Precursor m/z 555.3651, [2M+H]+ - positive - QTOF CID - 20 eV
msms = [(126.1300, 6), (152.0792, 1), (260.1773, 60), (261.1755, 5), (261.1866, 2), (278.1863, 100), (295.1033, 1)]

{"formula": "C15H23N3O2", "smiles": "CC(C)C(O)C1(CNC(=O)NCc2cccnc2)CC1"}
